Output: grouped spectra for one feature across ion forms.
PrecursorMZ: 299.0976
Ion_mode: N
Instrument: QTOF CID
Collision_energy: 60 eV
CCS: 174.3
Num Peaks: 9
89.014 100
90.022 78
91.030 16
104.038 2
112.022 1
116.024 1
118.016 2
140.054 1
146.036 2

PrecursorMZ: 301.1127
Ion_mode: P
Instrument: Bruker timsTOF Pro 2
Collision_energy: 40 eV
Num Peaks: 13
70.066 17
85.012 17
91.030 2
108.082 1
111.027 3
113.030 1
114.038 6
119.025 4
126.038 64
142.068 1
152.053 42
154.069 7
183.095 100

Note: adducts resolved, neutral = 300.1049 from 299.0976 as [M-H]-, 300.1054 from 301.1127 as [M+H]+.
Formula: C15H16N4OS. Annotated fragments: from the [M-H]- precursor, 91.030 C5H3N2-, 90.022 C5H2N2-, 89.014 C5HN2-. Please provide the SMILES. Cc1nc2c(s1)C(N(C)C(=O)c1ccc(C#N)[nH]1)CCC2.
